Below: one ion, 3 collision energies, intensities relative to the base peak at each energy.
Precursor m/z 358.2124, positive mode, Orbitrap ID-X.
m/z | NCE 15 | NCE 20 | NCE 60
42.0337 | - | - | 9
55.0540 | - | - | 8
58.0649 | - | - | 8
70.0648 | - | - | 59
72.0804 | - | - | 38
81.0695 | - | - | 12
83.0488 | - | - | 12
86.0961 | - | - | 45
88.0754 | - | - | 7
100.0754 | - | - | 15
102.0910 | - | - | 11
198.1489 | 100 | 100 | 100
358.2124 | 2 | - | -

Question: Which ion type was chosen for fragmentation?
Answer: [M+H]+
Question: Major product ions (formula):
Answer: 198.1489 C11H20NO2+; 102.0910 C5H12NO+; 100.0754 C5H10NO+; 86.0961 C5H12N+; 83.0488 C5H7O+; 81.0695 C6H9+; 72.0804 C4H10N+; 70.0648 C4H8N+
Question: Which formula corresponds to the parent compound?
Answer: C20H27N3O3
Question: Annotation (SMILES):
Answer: C1N(C(C)c2nc(-c3ccccc3C)no2)CCOCC12CCOCC2
